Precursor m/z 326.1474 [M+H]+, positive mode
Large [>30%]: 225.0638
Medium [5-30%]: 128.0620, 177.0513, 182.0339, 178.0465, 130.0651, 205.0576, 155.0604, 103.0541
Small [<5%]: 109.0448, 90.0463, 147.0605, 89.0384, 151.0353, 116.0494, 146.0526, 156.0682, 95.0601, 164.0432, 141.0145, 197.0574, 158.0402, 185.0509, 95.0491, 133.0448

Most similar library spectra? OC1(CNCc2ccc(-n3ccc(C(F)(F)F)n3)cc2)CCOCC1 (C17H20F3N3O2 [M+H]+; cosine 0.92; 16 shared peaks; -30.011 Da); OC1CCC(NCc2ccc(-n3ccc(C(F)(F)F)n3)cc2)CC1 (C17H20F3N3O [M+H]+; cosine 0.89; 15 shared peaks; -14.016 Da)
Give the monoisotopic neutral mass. 325.1402
Possible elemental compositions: C16H18F3N3O (-0.2 ppm), C11H16FN9O2 (-3.0 ppm), C13H19N5O5 (+4.6 ppm); 19 CHNOPSFCl formulas within 5 ppm
Which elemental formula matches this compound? C16H18F3N3O
Report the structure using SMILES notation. n1(-c2ccc(CNC3CCOCC3)cc2)ccc(C(F)(F)F)n1
Instrument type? Orbitrap ID-X
Which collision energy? 60% (normalized)
